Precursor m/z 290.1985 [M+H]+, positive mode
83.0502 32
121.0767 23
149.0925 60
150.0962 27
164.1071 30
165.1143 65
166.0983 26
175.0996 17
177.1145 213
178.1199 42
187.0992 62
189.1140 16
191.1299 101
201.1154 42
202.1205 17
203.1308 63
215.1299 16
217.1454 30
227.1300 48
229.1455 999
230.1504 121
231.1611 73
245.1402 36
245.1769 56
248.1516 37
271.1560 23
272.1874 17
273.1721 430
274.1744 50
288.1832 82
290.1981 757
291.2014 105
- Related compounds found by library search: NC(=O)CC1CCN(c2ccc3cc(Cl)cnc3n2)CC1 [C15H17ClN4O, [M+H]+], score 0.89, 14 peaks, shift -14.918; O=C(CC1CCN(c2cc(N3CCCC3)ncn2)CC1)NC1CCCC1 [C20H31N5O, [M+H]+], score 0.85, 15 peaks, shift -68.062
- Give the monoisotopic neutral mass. 289.1903
- Formula: C15H23N5O
- Elucidated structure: c1(N2CCCC2)cc(N2CCC(CC(N)=O)CC2)ncn1
- Instrument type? Bruker timsTOF Pro 2
- Energy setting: 40 eV
